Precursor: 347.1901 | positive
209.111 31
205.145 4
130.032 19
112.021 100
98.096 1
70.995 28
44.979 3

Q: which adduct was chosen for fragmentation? [M+H]+
Which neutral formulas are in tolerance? C18H32ClO2P (-0.1 ppm), C18H26N4OS (+0.3 ppm), C10H22N10O4 (+0.8 ppm), C13H21F3N8 (-3.8 ppm); 22 CHNOPSFCl formulas within 5 ppm
So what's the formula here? C18H26N4OS
Determine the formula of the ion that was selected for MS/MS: C18H27N4OS+
Substructures: tertiary amine; piperidine; thiazole; pyrimidine
Best-matching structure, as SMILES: Cc1nc(C)c(C)c(OCC2CCN(Cc3csc(C)n3)CC2)n1
Which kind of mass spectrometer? Orbitrap ID-X
Collision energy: 60% (normalized)
